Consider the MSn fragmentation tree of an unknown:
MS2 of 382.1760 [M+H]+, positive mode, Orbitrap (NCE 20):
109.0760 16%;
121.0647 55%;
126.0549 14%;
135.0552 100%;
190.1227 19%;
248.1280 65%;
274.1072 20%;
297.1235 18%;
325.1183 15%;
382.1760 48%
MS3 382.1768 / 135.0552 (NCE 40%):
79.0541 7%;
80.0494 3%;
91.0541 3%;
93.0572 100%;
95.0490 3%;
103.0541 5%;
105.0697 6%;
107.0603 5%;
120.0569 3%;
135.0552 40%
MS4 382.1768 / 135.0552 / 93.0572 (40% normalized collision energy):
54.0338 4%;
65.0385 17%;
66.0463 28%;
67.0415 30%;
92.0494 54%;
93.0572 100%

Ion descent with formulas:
C21H24N3O4+, minus C14H17NO3 gives C7H7N2O+, minus CNO gives C6H7N+
1. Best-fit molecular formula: C21H23N3O4
2. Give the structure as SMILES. COc1ccc(C2C(C(=O)NCc3ccncc3)OCC(=O)N2C2CC2)cc1
